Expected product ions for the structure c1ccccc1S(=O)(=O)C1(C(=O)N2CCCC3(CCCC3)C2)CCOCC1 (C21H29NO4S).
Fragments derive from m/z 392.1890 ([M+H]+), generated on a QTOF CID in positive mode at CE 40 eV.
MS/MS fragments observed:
abundant: 220.170 | less abundant: 125.006; 250.181; 152.144; 166.123; 194.155 | low abundance: 98.061; 195.049; 206.155; 138.129; 209.142; 97.012; 81.071; 208.171; 222.186; 111.045
Ion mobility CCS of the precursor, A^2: 187.0
